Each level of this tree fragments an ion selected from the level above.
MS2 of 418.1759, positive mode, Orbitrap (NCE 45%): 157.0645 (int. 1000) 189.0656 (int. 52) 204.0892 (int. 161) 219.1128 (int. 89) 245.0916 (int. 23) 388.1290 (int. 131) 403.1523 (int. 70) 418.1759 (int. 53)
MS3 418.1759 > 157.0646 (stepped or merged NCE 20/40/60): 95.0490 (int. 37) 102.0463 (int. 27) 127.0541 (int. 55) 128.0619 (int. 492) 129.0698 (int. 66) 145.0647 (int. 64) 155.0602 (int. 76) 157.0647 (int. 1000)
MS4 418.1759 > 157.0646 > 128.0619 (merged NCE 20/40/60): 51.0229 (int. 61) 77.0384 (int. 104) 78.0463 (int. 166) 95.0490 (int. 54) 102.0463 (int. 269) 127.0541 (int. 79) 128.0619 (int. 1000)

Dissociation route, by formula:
C24H24N3O4+ -(C13H15N3O3)-> C11H9O+ -(CHO)-> C10H8+
{"adduct": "[M+H]+", "formula": "C24H23N3O4", "smiles": "COc1ccc(OC)c(-c2cc(C(=O)NCc3ccc(-c4ccoc4)cc3)n(C)n2)c1"}
